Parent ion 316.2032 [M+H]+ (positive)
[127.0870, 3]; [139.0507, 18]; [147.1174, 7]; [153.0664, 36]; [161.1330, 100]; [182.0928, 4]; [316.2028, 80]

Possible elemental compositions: C18H25N3O2 (+4.0 ppm), C13H26ClN7 (+6.7 ppm), C15H29N3O2S (-6.7 ppm); 19 CHNOPSFCl formulas within 10 ppm. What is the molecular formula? C18H25N3O2. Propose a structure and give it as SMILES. COc1c(C(=O)NCCc2c(C)cc(C)cc2C)c(C)nn1C. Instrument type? Bruker timsTOF Pro 2. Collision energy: 20 eV. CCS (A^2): 178.7.
